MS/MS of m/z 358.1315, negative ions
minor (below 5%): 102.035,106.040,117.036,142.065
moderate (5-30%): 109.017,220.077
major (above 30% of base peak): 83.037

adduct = [M-H]-
neutral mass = 359.1382
formula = C20H17N5O2
fragments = 220.077 C15H10NO-; 109.017 C3HN4O-; 83.037 C2H3N4-
smiles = O=C(CCc1nc(-c2ccccc2)c(-c2ccccc2)o1)Nc1nnc[nH]1
instrument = Bruker timsTOF Pro 2
collision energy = 60 eV
ccs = 192.5
